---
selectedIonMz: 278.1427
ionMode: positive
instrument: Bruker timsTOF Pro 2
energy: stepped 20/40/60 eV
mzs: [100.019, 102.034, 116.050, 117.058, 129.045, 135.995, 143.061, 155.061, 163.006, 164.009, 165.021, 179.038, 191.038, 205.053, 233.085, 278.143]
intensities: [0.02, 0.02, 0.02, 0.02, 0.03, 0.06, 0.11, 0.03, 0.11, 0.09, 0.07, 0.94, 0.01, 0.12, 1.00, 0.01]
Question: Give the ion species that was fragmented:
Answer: [M+H]+
Question: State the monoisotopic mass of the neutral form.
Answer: 277.1346
Question: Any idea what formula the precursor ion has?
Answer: C15H21ClN3+
Question: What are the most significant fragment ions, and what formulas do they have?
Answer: 233.085 C13H14ClN2+; 205.053 C11H10ClN2+; 179.038 C9H8ClN2+; 163.006 C8H4ClN2+; 143.061 C9H7N2+
Question: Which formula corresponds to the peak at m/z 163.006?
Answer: C8H4ClN2+
Question: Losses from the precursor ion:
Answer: C2H7N (dimethylamine or ethylamine) to 233.085
Question: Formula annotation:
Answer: C15H20ClN3
Question: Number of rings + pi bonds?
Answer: 7
Question: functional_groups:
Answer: tertiary amine; aniline nitrogen; nitrile; benzene ring; aryl chloride
Question: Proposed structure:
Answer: CN(C)C1CCCN(c2ccc(C#N)c(Cl)c2)CC1
